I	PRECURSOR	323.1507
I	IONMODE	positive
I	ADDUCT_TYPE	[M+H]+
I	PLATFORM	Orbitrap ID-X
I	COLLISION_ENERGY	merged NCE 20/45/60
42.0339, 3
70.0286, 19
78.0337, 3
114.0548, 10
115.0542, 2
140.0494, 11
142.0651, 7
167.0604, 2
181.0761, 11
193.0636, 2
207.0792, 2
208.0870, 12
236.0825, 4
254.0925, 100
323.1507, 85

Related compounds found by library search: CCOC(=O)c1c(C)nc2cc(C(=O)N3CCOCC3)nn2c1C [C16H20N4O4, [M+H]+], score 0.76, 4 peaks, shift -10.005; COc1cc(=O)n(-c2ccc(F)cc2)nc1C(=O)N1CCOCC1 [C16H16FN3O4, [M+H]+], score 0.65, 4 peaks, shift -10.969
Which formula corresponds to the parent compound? C18H18N4O2
Precursor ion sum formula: C18H19N4O2+
SMILES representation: Cc1cc(-c2ccccc2)nc2cc(C(=O)N3CCOCC3)nn12
What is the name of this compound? 7-methyl-2-(4-morpholinylcarbonyl)-5-phenylpyrazolo[1,5-a]pyrimidine
